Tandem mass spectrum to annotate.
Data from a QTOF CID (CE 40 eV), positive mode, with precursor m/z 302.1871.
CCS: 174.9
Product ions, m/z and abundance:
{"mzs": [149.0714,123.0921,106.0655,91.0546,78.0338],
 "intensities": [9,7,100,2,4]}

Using [M+H]+, the arithmetic 302.1871 - 1.0073 gives 301.1798 Da for M.
formula_candidates=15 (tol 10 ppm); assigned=C17H23N3O2; error=+2.6 ppm; rdbe=8
Fragment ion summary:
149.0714 C8H9N2O+, loss of C9H15NO
123.0921 C7H11N2+, loss of C10H13NO2
106.0655 C7H8N+, loss of C10H16N2O2
78.0338 C5H4N+, loss of C12H20N2O2
Final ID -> CC(NC(=O)NCC12CC1COC21CCC1)c1ccccn1 | C17H23N3O2
